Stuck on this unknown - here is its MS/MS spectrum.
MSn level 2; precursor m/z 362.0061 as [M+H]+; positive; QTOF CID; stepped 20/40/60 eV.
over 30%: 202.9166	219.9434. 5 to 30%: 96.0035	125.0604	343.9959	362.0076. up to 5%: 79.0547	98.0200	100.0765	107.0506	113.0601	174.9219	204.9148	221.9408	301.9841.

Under [M+H]+, neutral M equals 362.0061 - 1.0073 = 360.9988 Da.
Elemental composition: C13H16BrNO4S, +1.3 ppm, RDBE 6.
Here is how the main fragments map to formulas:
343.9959 C13H15BrNO3S+, loss of water (H2O)
219.9434 C6H7BrNOS+, loss of C7H10O3
202.9166 C6H4BrOS+, loss of C7H13NO3
174.9219 C5H4BrS+, loss of C8H13NO4
125.0604 C7H9O2+, loss of C6H8BrNO2S
96.0035 C5H4S+, loss of C8H13BrNO4
Putative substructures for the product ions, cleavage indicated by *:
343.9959 *C(=O)CC1(NC(=O)c2scc(C)c2Br)CCOCC1
219.9434 *NC(=O)c1scc(C)c1Br
202.9166 *C(=O)c1scc(C)c1Br
174.9219 *c1scc(C)c1Br
Result: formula C13H16BrNO4S, SMILES Cc1csc(C(=O)NC2(CC(=O)O)CCOCC2)c1Br
